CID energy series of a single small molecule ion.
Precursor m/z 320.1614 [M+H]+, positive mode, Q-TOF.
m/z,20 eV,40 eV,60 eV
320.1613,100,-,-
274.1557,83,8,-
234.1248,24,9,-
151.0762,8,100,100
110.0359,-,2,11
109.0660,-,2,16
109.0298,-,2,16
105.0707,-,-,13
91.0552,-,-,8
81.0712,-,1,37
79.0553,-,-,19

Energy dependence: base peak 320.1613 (C16H22N3O4+) at low CE -> 151.0762 (C9H11O2+) at high CE.
FRAGMENTS	274.1557 C15H20N3O2+; 234.1248 C12H16N3O2+; 151.0762 C9H11O2+; 110.0359 C4H4N3O+; 109.0660 C7H9O+; 109.0298 C6H5O2+; 105.0707 C8H9+; 81.0712 C6H9+
FORMULA	C16H21N3O4
SMILES	Cc1oc(C(C)C)cc1C(=O)Nc1cnn(C(C)(C)C(=O)O)c1
